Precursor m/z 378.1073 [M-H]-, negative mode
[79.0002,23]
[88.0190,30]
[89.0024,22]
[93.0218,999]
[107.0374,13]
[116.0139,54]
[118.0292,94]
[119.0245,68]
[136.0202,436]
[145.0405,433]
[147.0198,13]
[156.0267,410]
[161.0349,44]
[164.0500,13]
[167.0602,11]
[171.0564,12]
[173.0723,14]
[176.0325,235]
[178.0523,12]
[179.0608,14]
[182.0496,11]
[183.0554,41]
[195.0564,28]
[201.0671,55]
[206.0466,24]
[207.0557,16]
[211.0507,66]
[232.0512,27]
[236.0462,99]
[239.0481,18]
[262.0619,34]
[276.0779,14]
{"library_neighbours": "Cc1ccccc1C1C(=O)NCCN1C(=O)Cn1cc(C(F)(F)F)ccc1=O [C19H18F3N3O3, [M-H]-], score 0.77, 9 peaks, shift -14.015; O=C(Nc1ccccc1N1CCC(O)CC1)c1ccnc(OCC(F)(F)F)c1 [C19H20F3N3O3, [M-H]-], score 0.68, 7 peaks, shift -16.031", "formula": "C18H16F3N3O3", "name": "N-[2-(cyclopropylcarbamoyl)phenyl]-2-(2,2,2-trifluoroethoxy)pyridine-4-carboxamide", "smiles": "O=C(Nc1ccccc1C(=O)NC1CC1)c1ccnc(OCC(F)(F)F)c1", "instrument": "Bruker timsTOF Pro 2", "collision_energy": "60 eV", "ccs": "186.3"}
